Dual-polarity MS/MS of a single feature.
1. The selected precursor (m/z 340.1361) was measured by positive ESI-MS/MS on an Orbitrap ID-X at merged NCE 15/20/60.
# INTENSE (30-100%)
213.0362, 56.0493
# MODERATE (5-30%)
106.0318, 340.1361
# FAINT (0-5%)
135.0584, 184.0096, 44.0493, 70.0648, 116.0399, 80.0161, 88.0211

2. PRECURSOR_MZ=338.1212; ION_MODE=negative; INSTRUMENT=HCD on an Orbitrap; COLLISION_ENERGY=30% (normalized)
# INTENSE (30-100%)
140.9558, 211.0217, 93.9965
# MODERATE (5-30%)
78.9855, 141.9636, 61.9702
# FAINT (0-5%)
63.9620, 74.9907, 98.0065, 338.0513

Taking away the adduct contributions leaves 339.1288 from 340.1361 as [M+H]+, 339.1285 from 338.1212 as [M-H]-.
Identify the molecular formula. C12H25N3O4S2. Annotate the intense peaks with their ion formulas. from the [M+H]+ precursor, 213.0362 C5H13N2O3S2+, 184.0096 C4H10NO3S2+, 135.0584 C4H11N2OS+, 106.0318 C3H8NOS+, 56.0493 C3H6N+. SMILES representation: CCC(C)(C)CNC(=O)N1CCS(=O)(=NS(C)(=O)=O)CC1.
